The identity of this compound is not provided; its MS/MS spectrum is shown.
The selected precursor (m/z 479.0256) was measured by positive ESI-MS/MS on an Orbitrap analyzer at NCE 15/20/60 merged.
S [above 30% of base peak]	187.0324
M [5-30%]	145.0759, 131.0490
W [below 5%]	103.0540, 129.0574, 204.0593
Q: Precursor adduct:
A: [M+H]+
Q: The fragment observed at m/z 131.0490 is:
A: C9H7O+
Q: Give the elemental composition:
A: C21H17Cl3N4OS
Q: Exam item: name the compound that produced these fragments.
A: salubrinal
Q: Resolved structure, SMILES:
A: O=C(C=Cc1ccccc1)NC(NC(=S)Nc1cccc2cccnc12)C(Cl)(Cl)Cl
